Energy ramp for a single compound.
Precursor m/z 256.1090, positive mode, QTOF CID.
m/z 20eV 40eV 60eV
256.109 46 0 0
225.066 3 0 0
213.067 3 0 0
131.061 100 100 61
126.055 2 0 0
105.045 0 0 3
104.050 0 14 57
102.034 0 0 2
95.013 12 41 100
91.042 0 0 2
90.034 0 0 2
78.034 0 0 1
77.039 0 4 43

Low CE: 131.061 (C8H7N2+) most intense. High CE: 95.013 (C5H3O2+) most intense.
Ionization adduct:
[M+H]+
Fragment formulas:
131.061 C8H7N2+; 95.013 C5H3O2+; 77.039 C6H5+
Composition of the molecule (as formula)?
C14H13N3O2
Resolved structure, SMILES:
CN(Cc1nc2ccccc2[nH]1)C(=O)c1ccoc1
